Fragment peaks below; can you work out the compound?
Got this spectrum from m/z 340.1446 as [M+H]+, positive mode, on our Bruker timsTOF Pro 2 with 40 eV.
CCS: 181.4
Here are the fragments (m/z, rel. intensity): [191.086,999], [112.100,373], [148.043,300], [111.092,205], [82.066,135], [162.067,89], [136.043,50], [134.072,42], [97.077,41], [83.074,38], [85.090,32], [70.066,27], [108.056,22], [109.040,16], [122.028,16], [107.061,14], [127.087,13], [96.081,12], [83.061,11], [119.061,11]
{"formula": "C14H21N5O3S", "smiles": "Cn1cc(-c2cc(CN3CCCN(S(C)(=O)=O)CC3)on2)cn1"}
